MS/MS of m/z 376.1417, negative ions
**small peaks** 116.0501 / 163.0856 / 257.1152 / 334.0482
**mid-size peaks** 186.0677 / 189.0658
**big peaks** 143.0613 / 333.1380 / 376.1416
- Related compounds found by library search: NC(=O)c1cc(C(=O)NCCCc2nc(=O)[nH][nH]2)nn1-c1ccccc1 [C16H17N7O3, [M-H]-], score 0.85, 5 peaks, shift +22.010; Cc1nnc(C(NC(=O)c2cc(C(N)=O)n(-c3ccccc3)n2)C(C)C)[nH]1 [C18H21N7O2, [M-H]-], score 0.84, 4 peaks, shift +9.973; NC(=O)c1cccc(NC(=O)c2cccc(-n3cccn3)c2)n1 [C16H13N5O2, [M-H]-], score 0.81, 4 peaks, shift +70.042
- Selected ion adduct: [M-H]-
- Write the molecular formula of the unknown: C20H19N5O3
- Determine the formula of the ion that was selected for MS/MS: C20H18N5O3-
- Note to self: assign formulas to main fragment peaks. 333.1380 C19H17N4O2-; 186.0677 C10H8N3O-; 143.0613 C9H7N2-
- What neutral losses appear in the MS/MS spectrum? CHNO (isocyanic acid) to 333.1380
- Which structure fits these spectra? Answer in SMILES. CNC(=O)c1ccc(C)c(NC(=O)c2cc(C(N)=O)n(-c3ccccc3)n2)c1
- MS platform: Bruker timsTOF Pro 2
- Which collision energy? 20 eV
- Collision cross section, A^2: 207.7
